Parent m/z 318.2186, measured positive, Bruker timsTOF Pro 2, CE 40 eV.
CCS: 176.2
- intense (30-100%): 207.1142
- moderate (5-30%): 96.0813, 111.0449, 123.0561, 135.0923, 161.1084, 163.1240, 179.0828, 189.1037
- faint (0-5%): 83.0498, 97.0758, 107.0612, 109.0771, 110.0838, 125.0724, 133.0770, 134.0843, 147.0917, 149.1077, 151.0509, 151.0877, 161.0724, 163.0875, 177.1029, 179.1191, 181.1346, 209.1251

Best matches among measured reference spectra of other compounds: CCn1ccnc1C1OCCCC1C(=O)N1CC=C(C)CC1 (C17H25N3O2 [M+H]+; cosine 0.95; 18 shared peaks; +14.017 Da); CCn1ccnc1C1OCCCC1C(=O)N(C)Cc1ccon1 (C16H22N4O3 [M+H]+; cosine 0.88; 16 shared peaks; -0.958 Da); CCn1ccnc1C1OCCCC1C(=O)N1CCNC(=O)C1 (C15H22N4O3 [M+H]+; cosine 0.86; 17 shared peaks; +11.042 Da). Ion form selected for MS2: [M+H]+. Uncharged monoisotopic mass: 317.2103. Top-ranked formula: C18H27N3O2. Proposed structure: CCn1ccnc1C1OCCCC1C(=O)N1CCC(C)=C(C)C1.
